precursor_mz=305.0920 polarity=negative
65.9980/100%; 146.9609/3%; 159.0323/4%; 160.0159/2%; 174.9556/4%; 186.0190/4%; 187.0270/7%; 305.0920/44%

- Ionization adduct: [M-H]-
- If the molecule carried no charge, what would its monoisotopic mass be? 306.1004
- Which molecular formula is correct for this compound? C18H14N2O3
- Major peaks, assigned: 187.0270 C10H5NO3-; 186.0190 C10H4NO3-; 159.0323 C9H5NO2-
- State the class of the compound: Phenylpropanoids and polyketides > Cinnamic acids and derivatives > Hydroxycinnamic acids and derivatives
- Library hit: Tyrphostin AG 528
- Assigned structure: N#CC(=Cc1ccc(O)c(O)c1)C(=O)N1CCc2ccccc21
- Which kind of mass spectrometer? Orbitrap ID-X
- CE: NCE 30
